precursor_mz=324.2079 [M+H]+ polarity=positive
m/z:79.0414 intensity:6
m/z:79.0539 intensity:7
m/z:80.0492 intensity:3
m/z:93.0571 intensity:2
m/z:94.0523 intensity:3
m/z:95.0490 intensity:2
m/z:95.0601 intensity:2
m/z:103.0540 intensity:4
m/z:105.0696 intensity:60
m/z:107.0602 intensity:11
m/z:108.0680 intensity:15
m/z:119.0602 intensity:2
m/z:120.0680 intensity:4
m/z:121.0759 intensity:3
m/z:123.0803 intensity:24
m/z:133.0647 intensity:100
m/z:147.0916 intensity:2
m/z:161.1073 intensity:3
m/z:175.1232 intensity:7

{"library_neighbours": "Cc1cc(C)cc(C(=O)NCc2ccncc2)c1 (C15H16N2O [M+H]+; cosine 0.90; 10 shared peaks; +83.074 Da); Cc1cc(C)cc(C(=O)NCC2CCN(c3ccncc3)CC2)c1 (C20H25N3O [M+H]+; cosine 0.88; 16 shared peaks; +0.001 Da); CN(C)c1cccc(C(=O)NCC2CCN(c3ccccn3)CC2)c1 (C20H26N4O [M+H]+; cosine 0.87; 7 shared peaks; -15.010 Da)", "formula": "C20H25N3O", "rdbe": "10", "smiles": "Cc1ccc(C)c(C(=O)NCC2CCN(c3ccncc3)CC2)c1", "instrument": "Orbitrap ID-X", "collision_energy": "NCE 60"}
